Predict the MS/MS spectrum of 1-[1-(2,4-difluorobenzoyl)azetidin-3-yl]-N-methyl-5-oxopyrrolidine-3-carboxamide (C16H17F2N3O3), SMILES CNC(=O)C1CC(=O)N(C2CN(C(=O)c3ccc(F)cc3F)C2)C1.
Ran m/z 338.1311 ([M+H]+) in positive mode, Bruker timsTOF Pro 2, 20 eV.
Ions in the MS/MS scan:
Mass	RelativeIntensity
126.056	0.06
141.015	0.20
143.082	0.04
155.082	0.12
169.098	0.11
180.114	0.07
181.098	0.39
196.058	0.20
199.109	0.41
320.122	0.03
338.132	1.00
CCS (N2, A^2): 170.0
